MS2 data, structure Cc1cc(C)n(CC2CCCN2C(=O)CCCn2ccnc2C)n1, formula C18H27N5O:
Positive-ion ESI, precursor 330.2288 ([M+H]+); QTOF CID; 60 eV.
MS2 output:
STRONG, 30-100%: 152.108 [C9H14NO+]	110.060 [C6H8NO+]	98.060 [C5H8NO+]	84.081 [C5H10N+] | MEDIUM, 5-30%: 135.092 [C8H11N2+]	134.084 [C8H10N2+]	124.076 [C7H10NO+]	109.076 [C6H9N2+]	97.076 [C5H9N2+]	92.050 [C6H6N+]	82.065 [C5H8N+]	82.029 [C4H4NO+]	69.034 [C4H5O+]	67.055 [C5H7+] | WEAK, 0-5%: 163.124 [C10H15N2+]	124.113 [C8H14N+]	110.096 [C7H12N+]	81.070	80.050 [C5H6N+]	79.054
